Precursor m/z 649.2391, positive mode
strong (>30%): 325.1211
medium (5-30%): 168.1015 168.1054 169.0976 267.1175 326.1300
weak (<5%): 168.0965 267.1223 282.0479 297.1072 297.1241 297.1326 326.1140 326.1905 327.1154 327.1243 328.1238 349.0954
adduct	[2M+H]+
formula	C15H20N2O4S
groups	lactone, tertiary amine, sulfonamide, benzene ring, piperidine
smiles	O=C1OCCC1N1CCCC(NS(=O)(=O)c2ccccc2)C1
name	N-[1-(2-oxooxolan-3-yl)piperidin-3-yl]benzenesulfonamide
instrument	Bruker timsTOF Pro 2
collision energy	40 eV
